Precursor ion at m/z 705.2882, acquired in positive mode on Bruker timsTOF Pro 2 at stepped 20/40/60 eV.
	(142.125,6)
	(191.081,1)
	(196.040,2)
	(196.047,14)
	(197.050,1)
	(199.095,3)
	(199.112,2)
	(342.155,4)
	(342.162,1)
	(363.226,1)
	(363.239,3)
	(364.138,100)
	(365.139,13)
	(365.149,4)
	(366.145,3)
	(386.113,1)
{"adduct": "[2M+Na]+", "formula": "C17H19N5O3", "rdbe": "11", "smiles": "C(=O)(c1c[nH]c2cccnc12)N1CC(N2CC(C(=O)NC)CC2=O)C1"}
